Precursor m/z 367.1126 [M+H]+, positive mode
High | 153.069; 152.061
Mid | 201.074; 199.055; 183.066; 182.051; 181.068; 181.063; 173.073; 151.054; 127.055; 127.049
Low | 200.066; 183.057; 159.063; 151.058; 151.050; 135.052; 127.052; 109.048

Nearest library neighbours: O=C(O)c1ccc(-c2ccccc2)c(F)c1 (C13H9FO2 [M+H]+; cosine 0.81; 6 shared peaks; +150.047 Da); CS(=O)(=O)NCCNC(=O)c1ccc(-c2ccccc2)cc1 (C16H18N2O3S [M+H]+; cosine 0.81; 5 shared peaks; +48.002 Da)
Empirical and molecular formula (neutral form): C17H19FN2O4S
Canonical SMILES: CN(CC(=O)NCc1ccc(Oc2ccc(F)cc2)cc1)S(C)(=O)=O
MS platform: Bruker timsTOF Pro 2
Which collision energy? 60 eV
Collision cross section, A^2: 183.4
